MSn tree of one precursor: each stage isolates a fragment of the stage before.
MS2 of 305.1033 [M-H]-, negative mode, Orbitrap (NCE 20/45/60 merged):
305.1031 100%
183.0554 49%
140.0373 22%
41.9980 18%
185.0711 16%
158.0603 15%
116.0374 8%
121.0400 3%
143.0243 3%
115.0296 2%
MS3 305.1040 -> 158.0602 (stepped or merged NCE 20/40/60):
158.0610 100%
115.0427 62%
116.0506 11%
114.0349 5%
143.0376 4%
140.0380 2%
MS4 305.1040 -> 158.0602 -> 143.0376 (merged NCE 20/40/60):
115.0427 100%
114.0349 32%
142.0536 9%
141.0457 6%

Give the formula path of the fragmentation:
C17H13N4O2- -(C7H5N3O)-> C10H8NO- -(CH3)-> C9H5NO-
{"formula": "C17H14N4O2", "smiles": "CC(=O)c1ccc2[nH]cc(C=NNC(=O)c3ccncc3)c2c1"}
